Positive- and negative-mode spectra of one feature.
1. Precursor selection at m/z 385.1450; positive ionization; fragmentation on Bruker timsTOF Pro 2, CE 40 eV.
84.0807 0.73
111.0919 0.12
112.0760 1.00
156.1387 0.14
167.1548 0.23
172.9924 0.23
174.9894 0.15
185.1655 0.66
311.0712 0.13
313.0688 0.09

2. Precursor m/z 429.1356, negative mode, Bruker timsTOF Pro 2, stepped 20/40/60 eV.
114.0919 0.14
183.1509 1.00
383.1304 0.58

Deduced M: 384.1377 from 385.1450 as [M+H]+; 384.1374 from 429.1356 as [M+HCOO]-.
Give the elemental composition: C19H26Cl2N2O2
Which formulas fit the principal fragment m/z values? from the [M+H]+ precursor, 185.1655 C10H21N2O+; 172.9924 C8H7Cl2+; 167.1548 C10H19N2+; 112.0760 C6H10NO+; 84.0807 C5H10N+
What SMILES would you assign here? CC(C)CNC(=O)C1CCCN(C(=O)CCc2cccc(Cl)c2Cl)C1
